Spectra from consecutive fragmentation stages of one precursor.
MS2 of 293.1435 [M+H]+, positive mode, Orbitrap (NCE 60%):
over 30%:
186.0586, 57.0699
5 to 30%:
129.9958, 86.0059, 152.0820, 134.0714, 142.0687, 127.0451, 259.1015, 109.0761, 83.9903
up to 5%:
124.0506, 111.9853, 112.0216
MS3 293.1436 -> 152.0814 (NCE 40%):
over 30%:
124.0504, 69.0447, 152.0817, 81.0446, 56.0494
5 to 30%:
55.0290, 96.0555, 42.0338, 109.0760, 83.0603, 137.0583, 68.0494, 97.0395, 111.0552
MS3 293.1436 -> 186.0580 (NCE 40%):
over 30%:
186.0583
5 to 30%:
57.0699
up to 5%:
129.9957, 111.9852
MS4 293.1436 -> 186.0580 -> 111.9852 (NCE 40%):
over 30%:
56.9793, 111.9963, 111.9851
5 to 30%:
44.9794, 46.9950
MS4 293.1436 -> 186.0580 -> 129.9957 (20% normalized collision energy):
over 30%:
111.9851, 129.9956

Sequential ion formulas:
C14H21N4OS+ -(C7H11NS)-> C7H10N3O+
- what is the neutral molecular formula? C14H20N4OS
- Connectivity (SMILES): CCc1nn(C)cc1NC(=O)c1csc(C(C)(C)C)n1
